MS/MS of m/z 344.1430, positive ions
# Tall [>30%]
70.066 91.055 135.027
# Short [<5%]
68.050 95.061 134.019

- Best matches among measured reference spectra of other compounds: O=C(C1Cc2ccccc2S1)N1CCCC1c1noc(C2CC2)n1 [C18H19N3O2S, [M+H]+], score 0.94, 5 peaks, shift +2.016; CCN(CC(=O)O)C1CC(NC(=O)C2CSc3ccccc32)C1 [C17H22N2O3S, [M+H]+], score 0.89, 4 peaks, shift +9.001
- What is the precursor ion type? [M+H]+
- Candidate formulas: C18H21N3O2S (+0.8 ppm), C20H22ClNO2 (+5.3 ppm), C13H19F2N7S (-9.8 ppm), C13H19ClFN7O (+9.8 ppm); 59 CHNOPSFCl formulas within 10 ppm
- Formula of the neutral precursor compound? C18H21N3O2S
- Best-matching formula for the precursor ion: C18H22N3O2S+
- Major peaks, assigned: 135.027 C8H7S+; 91.055 C7H7+; 70.066 C4H8N+
- Identify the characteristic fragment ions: 91.055 = benzyl/tropylium, 70.066 = pyrrolinium (proline/pyrrolidine immonium)
- What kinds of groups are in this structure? amide, thioether, benzene ring, pyrrolidine
- Top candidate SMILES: CC(C)c1nc(C2CCCN2C(=O)C2Cc3ccccc3S2)no1
- Which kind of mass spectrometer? Bruker timsTOF Pro 2
- CE: 60 eV
- CCS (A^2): 176.8
